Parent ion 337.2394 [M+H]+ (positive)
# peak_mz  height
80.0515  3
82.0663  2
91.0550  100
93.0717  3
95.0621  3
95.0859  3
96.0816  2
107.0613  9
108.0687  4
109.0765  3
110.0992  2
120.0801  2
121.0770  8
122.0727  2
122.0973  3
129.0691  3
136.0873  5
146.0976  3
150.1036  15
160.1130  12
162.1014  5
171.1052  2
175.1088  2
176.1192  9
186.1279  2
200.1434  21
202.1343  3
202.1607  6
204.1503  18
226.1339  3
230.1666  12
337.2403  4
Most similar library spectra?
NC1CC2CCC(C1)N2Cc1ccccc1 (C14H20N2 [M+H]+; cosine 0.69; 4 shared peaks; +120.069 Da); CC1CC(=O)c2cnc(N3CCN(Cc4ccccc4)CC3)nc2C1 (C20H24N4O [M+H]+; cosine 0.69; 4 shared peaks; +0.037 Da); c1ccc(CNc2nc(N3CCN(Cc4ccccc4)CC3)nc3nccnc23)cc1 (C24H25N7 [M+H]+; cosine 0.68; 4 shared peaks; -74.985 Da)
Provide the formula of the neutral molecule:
C21H28N4
Structure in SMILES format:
Nc1cc(CN2CCC3C(CCCN3Cc3ccccc3)C2)ccn1
Instrument:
Bruker timsTOF Pro 2
CE:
40 eV
CCS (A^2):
190.2
